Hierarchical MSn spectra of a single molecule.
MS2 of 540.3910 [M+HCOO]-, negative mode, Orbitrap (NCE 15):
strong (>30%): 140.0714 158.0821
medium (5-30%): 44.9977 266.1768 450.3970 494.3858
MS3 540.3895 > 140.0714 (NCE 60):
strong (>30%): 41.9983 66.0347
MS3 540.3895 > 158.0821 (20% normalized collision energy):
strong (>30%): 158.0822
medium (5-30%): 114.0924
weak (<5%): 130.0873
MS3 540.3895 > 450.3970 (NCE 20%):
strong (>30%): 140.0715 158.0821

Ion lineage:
C30H54NO7- -(C23H44O5)-> C7H10NO2-
C30H54NO7- -(C23H42O4)-> C7H12NO3-
C30H54NO7- -(C2H2O4)-> C28H52NO3-
Formula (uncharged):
C29H53NO5
Molecular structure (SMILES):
CCCCCCCCCCCC(CC1OC(=O)C1CCCCCC)OC(=O)C(CC(C)C)NC=O
Compound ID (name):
orlistat
